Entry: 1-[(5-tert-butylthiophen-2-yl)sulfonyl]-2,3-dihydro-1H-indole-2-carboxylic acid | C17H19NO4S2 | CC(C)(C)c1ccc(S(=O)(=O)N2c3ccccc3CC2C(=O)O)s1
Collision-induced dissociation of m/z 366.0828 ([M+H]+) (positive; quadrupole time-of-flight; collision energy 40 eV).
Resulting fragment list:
{"mz": [118.0655, 127.0582, 163.0631, 203.0194],
 "y": [100, 3, 12, 4]}
